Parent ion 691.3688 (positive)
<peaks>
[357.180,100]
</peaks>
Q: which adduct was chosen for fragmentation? [2M+Na]+
Assigned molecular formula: C18H26N2O4
Instrument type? Bruker timsTOF Pro 2
Which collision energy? 20 eV
CCS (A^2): 248.2
